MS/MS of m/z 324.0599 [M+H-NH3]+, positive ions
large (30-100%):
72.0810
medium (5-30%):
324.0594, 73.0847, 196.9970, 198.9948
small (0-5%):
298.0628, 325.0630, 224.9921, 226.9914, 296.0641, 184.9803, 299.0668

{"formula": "C15H21BrN2O2", "smiles": "Cc1cc(CCC(=O)N(CC(N)=O)C(C)C)ccc1Br", "name": "3-(4-bromo-3-methylphenyl)-N-(carbamoylmethyl)-N-(propan-2-yl)propanamide", "instrument": "Bruker timsTOF Pro 2", "collision_energy": "20 eV", "ccs": "161.6"}
